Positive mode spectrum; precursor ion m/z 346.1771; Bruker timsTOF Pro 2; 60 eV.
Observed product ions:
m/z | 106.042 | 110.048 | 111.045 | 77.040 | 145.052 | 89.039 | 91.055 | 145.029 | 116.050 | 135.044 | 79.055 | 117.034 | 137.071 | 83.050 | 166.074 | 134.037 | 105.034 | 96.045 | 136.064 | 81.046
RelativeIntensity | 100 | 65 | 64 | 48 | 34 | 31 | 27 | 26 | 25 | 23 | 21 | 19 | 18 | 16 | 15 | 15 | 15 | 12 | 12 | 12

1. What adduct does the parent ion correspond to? [M+H]+
2. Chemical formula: C18H23N3O4
3. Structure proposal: c1(COc2cc(C(=O)N(C)C)ccc2C)nnc(C2CCCOC2)o1
